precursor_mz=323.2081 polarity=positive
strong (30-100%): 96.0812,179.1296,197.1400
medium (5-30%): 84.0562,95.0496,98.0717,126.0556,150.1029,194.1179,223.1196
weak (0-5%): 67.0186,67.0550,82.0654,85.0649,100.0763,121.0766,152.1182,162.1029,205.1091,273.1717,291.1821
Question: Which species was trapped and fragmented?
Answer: [M+H]+
Question: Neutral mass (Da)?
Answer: 322.2005
Question: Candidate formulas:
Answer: C16H26N4O3 (+1.0 ppm), C14H31N2O4P (-4.1 ppm), C16H29ClF2N2 (+6.5 ppm), C14H23FN8 (-6.7 ppm), C16H26F4N2 (-7.4 ppm); 18 CHNOPSFCl formulas within 10 ppm
Question: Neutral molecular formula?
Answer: C16H26N4O3
Question: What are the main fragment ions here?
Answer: 197.1400 C9H17N4O+, 179.1296 C9H15N4+, 98.0717 C4H8N3+, 96.0812 C6H10N+, 95.0496 C6H7O+
Question: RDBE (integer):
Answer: 6
Question: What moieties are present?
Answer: amide, alcohol, methoxy, piperidine
Question: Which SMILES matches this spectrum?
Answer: COC1(CC(=O)N2CCCC(O)(Cc3nncn3C)C2)CCC1
Question: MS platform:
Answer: Bruker timsTOF Pro 2
Question: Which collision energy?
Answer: 40 eV
Question: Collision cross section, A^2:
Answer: 173.2
